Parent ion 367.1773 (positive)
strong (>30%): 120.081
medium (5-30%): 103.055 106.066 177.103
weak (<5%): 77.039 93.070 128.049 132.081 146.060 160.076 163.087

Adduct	[M+H]+
Neutral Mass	366.1692
Formula	C20H22N4O3
Fragments	177.103 C10H13N2O+, 160.076 C10H10NO+, 120.081 C8H10N+, 106.066 C7H8N+, 103.055 C8H7+
Name	2-(carbamoylamino)-N-(2-oxo-1-phenylpyrrolidin-3-yl)-3-phenylpropanamide
Smiles	NC(=O)NC(Cc1ccccc1)C(=O)NC1CCN(c2ccccc2)C1=O
Instrument	Bruker timsTOF Pro 2
Collision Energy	40 eV
Ccs	255.4
